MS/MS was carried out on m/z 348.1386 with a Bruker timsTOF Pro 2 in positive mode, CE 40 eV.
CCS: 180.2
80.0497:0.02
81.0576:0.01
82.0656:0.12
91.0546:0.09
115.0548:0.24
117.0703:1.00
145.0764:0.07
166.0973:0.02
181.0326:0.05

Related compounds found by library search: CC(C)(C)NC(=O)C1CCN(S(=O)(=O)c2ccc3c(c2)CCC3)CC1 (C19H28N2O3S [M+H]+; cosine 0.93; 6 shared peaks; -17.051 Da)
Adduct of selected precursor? [M+H]+
Neutral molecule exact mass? 347.1304
Molecular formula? C17H21N3O3S
Fragment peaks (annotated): 117.0703 C9H9+, 115.0548 C9H7+, 82.0656 C5H8N+
Deduced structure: S(=O)(=O)(c1ccc2c(c1)CCC2)N1CCC(c2nc(C)no2)CC1
Identified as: 1-(2,3-dihydro-1H-indene-5-sulfonyl)-4-(3-methyl-1,2,4-oxadiazol-5-yl)piperidine
